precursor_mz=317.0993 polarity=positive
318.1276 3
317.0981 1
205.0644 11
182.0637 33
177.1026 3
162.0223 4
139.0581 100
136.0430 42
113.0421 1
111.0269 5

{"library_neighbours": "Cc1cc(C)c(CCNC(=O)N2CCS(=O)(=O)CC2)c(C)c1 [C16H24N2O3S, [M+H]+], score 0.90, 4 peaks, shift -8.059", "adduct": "[M+H]+", "candidate_formulas": "C13H20N2O3S2 (+1.5 ppm), C14H13FN6S (+4.4 ppm), C14H21O4PS (+7.0 ppm); 64 CHNOPSFCl formulas within 10 ppm", "formula": "C13H20N2O3S2", "fragments": "205.0644 C7H13N2O3S+, 182.0637 C9H12NOS+, 139.0581 C8H11S+, 136.0430 C4H10NO2S+, 111.0269 C6H7S+", "rdbe": "5", "groups": "sulfone, urea, thiophene", "smiles": "Cc1ccc(CC(C)NC(=O)N2CCS(=O)(=O)CC2)s1", "name": "N-[1-(5-methylthiophen-2-yl)propan-2-yl]-1,1-dioxo-1lambda6-thiomorpholine-4-carboxamide", "instrument": "Bruker timsTOF Pro 2", "collision_energy": "20 eV", "ccs": "170.7"}
